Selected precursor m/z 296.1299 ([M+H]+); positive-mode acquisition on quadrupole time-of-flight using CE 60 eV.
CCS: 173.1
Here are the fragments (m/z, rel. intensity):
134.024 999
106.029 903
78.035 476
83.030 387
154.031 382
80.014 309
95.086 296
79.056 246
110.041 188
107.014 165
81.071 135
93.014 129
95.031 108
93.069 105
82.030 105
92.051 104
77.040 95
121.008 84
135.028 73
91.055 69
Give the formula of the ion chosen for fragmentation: C15H19FNO4+
What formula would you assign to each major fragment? 154.031 C7H5FNO2+; 121.008 C7H2FO+; 110.041 C6H5FN+; 95.086 C7H11+; 95.031 C6H4F+; 93.069 C7H9+; 93.014 C6H2F+; 81.071 C6H9+
Annotation, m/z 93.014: C6H2F+
m/z 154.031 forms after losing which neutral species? C8H14O2
Best-fit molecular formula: C15H18FNO4
Rings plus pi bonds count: 7
Assigned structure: O=C(O)c1cc(NC(=O)C(O)C2CCCCC2)ccc1F
